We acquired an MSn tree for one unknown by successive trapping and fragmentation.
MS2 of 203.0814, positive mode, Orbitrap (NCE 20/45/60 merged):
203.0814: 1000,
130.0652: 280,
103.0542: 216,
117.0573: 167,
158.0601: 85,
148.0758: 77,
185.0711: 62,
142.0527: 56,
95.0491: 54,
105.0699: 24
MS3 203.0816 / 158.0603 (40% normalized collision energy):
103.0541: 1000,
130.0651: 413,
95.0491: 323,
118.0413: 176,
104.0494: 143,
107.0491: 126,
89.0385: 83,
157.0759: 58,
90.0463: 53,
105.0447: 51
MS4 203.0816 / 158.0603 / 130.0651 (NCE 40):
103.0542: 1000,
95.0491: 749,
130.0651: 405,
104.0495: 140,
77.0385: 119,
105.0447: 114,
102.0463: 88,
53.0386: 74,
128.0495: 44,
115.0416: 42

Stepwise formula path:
C11H11N2O2+, minus CH3NO gives C10H8NO+, minus CO gives C9H8N+
Which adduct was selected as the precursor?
[M+H]+
Based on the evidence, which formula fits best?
C11H10N2O2
Any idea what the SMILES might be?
n1ccn(-c2ccc(C)cc2C(=O)O)c1
